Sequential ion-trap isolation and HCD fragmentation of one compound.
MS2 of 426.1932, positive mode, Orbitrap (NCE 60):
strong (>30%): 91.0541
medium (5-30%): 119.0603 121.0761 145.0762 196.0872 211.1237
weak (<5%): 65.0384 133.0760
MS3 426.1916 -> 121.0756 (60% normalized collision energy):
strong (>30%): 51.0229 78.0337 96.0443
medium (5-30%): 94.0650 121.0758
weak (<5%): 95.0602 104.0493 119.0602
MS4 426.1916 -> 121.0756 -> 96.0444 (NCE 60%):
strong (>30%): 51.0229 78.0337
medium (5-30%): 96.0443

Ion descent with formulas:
C25H24N5O2+ -(C18H15N3O2)-> C7H9N2+
Selected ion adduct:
[M+H]+
Formula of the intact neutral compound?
C25H23N5O2
Canonical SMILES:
O=C(OCc1ccccc1)c1nc2ccccc2nc1N1CCN(c2ccccn2)CC1
Best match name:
BENZYL 3-[4-(PYRIDIN-2-YL)PIPERAZIN-1-YL]QUINOXALINE-2-CARBOXYLATE
